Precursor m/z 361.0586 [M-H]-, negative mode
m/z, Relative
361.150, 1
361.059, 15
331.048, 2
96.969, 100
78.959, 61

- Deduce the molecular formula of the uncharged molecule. C16H15N2O6P
- Any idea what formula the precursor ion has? C16H14N2O6P-
- Chemotaxonomic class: Benzenoids > Benzene and substituted derivatives > Diphenylmethanes
- Write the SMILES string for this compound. O=C1NC(c2ccccc2)(c2ccccc2)C(=O)N1COP(=O)(O)O
- Compound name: Fosphenytoin
- Instrument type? Orbitrap ID-X
- Which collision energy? stepped or merged NCE 15/20/30/60
